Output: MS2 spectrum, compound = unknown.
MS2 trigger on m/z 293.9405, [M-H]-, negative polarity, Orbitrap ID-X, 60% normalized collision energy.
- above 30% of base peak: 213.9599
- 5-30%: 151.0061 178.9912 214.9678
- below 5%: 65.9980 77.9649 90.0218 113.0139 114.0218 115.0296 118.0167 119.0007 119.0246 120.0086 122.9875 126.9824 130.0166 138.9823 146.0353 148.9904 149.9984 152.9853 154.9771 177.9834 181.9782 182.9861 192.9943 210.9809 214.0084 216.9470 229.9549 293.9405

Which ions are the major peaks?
214.9678 C7H4ClN2O2S-, 213.9599 C7H3ClN2O2S-, 178.9912 C7H3N2O2S-, 151.0061 C7H4ClN2-, 114.0218 C7H2N2-
Fragment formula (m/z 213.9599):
C7H3ClN2O2S-
Interpret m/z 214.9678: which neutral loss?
HNO2S
What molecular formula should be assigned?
C7H6ClN3O4S2
IHD?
6
Compound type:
Thiadiazines / Benzothiadiazines
In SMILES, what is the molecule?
NS(=O)(=O)c1cc2c(cc1Cl)NC=NS2(=O)=O
What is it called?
chlorothiazide
